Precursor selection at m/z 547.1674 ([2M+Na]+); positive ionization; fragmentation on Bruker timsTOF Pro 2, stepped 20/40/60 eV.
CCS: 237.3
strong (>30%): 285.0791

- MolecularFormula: C12H14N4OS
